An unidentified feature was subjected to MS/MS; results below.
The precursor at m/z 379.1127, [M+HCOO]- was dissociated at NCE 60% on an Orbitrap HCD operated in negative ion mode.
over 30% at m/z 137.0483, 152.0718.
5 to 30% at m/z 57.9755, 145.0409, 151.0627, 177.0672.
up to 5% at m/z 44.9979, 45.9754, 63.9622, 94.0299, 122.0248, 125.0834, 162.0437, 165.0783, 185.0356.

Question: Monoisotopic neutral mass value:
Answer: 334.1151
Question: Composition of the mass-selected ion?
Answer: C18H20FN2O4S-
Question: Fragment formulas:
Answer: 152.0718 C8H10NO2-, 137.0483 C7H7NO2-, 57.9755 CNS-
Question: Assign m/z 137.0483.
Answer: C7H7NO2-
Question: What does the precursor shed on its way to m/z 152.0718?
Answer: C10H10FNO2S
Question: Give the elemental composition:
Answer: C17H19FN2O2S
Question: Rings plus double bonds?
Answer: 9
Question: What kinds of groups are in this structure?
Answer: methoxy, aniline nitrogen, benzene ring, aryl fluoride
Question: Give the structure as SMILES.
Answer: COc1cc(NC(=S)NCCc2ccc(F)cc2)cc(OC)c1
